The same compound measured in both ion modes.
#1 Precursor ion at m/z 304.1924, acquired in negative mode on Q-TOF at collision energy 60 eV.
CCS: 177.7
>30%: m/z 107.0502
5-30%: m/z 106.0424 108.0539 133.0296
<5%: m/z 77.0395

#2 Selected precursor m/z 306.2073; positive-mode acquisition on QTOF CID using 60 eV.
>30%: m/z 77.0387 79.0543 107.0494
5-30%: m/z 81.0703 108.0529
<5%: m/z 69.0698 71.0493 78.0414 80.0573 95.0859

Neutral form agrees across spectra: 305.1997 from 304.1924 as [M-H]-; 305.2000 from 306.2073 as [M+H]+.
Formula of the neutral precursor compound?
C18H27NO3
Give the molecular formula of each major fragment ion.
from the [M+H]+ precursor, 107.0494 C7H7O+; 95.0859 C7H11+; 81.0703 C6H9+; 79.0543 C6H7+; 77.0387 C6H5+
Putative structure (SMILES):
CC(C)(C)C1OCCCC1CNC(=O)Cc1ccccc1O
